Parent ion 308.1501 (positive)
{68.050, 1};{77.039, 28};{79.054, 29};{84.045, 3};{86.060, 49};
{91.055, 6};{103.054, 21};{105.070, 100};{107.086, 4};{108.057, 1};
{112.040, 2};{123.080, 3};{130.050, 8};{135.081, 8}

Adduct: [M+H]+
Candidate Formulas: C9H18F5N5O (-1.1 ppm), C16H21NO5 (+2.8 ppm), C11H22ClF4N3 (-3.3 ppm), C9H18FN7O4 (+7.8 ppm), C9H21F4N5S (-8.3 ppm); 23 CHNOPSFCl formulas within 10 ppm
Formula: C16H21NO5
Fragments: 135.081 C9H11O+, 130.050 C5H8NO3+, 105.070 C8H9+, 103.054 C8H7+, 91.055 C7H7+, 86.060 C4H8NO+, 79.054 C6H7+, 77.039 C6H5+
Groups: carboxylic acid; amide; benzene ring; morpholine
Smiles: c1ccc(C)c(C)c1OCCC(=O)N1CCOCC1C(=O)O
Name: 4-[3-(2,3-dimethylphenoxy)propanoyl]morpholine-3-carboxylic acid
Instrument: Bruker timsTOF Pro 2
Collision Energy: 60 eV
Ccs: 175.1
